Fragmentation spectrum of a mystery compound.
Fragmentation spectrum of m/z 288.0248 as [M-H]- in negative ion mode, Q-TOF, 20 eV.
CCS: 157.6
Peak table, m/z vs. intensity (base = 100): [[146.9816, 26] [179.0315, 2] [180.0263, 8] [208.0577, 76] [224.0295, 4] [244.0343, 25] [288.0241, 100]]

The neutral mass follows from [M-H]- as 288.0248 + 1.0073 = 289.0321 Da.
Taking C12H10ClF2NO3 from the 45 candidates at 10 ppm (+1.2 ppm error, RDBE 7).
Identify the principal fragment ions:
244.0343 C11H9ClF2NO-, loss of carbon dioxide (CO2)
208.0577 C11H8F2NO-, loss of CHClO2
180.0263 C9H4F2NO-, loss of C3H5ClO2
146.9816 C6H2ClF2-, loss of C6H7NO3
Verdict: C(=O)(O)C1CCCN1C(=O)c1cc(F)c(F)cc1Cl (formula C12H10ClF2NO3).
